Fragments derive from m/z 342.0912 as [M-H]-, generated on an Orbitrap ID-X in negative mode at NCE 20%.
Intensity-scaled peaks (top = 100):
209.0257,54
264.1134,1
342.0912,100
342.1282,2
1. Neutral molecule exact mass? 343.0991
2. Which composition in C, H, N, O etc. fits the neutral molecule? C17H17N3O3S
3. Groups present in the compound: aniline nitrogen; sulfonamide; benzene ring
4. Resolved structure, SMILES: CC(c1ccccc1)c1nc(-c2ccc(NS(C)(=O)=O)cc2)no1
